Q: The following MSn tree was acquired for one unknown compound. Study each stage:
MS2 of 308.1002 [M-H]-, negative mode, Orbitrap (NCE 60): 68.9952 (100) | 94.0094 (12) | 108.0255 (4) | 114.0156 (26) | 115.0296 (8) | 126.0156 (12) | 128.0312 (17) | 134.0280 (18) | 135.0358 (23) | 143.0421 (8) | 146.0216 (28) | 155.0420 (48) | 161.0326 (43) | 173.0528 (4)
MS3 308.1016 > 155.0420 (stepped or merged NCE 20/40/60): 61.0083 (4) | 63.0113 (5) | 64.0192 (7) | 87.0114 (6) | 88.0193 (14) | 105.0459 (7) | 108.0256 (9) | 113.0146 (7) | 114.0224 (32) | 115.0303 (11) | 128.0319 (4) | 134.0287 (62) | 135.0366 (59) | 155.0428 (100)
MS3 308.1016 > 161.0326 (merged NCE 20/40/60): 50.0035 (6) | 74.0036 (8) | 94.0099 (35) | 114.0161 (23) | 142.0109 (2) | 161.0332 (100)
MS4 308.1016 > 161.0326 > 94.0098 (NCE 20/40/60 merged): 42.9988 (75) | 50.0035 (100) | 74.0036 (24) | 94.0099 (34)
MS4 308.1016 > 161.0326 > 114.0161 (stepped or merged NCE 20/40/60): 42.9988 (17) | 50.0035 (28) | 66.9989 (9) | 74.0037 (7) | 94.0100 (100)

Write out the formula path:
C15H13F3N3O- -(C8H8FNO)-> C7H5F2N2-
C15H13F3N3O- -(C9H9NO)-> C6H4F3N2- -(CH2FN)-> C5H2F2N-
FORMULA: C15H14F3N3O
SMILES: O=C(CNc1ccc(C(F)(F)F)cn1)NCc1ccccc1
